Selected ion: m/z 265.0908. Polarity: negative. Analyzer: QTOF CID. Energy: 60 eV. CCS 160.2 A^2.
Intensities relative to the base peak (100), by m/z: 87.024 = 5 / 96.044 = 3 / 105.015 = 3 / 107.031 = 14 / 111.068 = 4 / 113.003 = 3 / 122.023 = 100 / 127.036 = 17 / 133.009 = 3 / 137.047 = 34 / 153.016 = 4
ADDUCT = [M-H]-
FORMULA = C12H12F2N4O
SMILES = CCc1n[nH]c(NC(=O)Cc2cccc(F)c2F)n1
